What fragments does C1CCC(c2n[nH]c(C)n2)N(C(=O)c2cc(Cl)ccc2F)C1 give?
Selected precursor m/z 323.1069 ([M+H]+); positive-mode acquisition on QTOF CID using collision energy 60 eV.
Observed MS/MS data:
74.016 : 3; 96.056 : 3; 108.985 : 17; 122.072 : 4; 128.991 : 84 = C6H3ClF+; 134.072 : 5;
150.103 : 2 = C8H12N3+; 156.988 : 100
